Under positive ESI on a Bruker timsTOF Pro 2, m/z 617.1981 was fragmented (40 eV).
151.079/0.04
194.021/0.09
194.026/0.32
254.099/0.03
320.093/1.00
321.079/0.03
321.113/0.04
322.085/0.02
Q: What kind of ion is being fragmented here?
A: [2M+Na]+
Q: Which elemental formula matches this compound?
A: C14H19NO4S
Q: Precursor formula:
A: C28H38N2NaO8S2+
Q: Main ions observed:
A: 320.093 C14H19NNaO4S+, 194.026 C7H9NNaO2S+
Q: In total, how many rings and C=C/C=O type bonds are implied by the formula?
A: 6
Q: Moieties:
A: carboxylic acid, sulfonamide, benzene ring
Q: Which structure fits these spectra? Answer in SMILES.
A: Cc1ccc(S(=O)(=O)NC2(C(=O)O)CCCCC2)cc1
